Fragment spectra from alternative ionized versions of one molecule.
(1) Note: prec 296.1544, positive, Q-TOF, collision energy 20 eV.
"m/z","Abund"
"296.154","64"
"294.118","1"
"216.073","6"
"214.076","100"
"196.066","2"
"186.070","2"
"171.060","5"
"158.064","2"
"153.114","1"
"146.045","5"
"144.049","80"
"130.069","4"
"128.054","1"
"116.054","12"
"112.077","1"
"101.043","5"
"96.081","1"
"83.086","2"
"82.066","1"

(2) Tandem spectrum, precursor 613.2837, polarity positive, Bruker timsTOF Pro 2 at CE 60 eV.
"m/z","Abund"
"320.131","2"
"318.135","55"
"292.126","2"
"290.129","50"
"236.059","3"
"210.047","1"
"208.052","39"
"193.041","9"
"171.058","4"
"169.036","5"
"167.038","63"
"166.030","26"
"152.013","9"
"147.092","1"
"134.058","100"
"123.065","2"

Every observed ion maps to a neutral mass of 295.1471 from 296.1544 as [M+H]+; 295.1472 from 613.2837 as [2M+Na]+.
Q: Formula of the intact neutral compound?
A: C13H21N5OS
Q: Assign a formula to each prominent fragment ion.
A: from the [M+H]+ precursor, 214.076 C7H12N5OS+, 144.049 C6H10NOS+, 116.054 C5H10NS+, 101.043 C5H9S+
Q: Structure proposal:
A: O=C1NCCCCC1Sc1nnnn1C1CCCCC1
